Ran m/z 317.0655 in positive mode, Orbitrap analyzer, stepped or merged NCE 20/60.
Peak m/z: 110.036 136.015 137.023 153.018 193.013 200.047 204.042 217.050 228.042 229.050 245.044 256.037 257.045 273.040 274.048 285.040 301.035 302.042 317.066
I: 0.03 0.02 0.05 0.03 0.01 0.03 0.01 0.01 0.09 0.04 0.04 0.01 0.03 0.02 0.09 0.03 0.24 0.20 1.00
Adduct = [M+H]+
Formula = C16H12O7
Np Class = Shikimates and Phenylpropanoids > Flavonoids
Name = Azaleatin
Smiles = COc1cc(O)cc2oc(-c3ccc(O)c(O)c3)c(O)c(=O)c12
